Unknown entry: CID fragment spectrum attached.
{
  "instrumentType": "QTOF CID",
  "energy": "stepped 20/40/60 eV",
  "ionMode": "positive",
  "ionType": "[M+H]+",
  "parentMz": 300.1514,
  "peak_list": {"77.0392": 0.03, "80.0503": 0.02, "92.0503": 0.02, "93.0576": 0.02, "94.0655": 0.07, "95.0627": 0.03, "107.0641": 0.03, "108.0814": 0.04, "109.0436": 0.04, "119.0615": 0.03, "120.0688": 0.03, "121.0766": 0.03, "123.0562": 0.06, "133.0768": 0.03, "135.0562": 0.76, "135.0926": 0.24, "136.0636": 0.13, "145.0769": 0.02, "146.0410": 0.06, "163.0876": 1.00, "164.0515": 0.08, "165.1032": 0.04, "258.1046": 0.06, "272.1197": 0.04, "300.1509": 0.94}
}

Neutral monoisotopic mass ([M+H]+): 300.1514 - 1.0073 = 299.1441 Da
Formula: C17H18FN3O, +2.5 ppm, RDBE 10 (one of 25 candidates at 10 ppm).
Consistent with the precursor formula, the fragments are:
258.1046 C14H13FN3O+, loss of C3H6
165.1032 C9H13N2O+, loss of C8H6FN
164.0515 C9H7FNO+, loss of C8H12N2
163.0876 C9H11N2O+, loss of C8H8FN
146.0410 C9H5FN+, loss of C8H14N2O
136.0636 C7H8N2O+, loss of C10H11FN
135.0562 C7H7N2O+, loss of C10H12FN
123.0562 C6H7N2O+, loss of C11H12FN
109.0436 C7H6F+, loss of C10H13N3O; fluorobenzyl
Fragment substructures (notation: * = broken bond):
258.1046 *C(*)c1nn(C)cc1C(=O)N1CCc2cc(F)ccc21
165.1032 *C(=O)c1cn(C)nc1C1CCC1
164.0515 *C(=O)N1CCc2cc(F)ccc21
163.0876 *C(=O)c1cn(C)nc1C1CCC1
So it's Cn1cc(C(=O)N2CCc3cc(F)ccc32)c(C2CCC2)n1, which fits C17H18FN3O.
